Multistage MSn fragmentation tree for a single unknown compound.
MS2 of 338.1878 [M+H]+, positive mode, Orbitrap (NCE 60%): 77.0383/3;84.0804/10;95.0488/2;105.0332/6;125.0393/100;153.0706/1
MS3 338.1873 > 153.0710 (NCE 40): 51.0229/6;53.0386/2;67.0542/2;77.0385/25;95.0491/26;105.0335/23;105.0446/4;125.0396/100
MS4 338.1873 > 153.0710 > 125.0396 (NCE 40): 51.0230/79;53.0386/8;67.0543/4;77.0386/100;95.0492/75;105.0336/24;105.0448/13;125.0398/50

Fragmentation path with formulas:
C17H25FN3O3+ -(C8H15N3O2)-> C9H10FO+ -(C2H4)-> C7H6FO+
What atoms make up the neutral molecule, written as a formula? C17H24FN3O3. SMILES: CCOc1ccc(CNC(=O)N2CCCC(C(=O)NC)C2)cc1F.
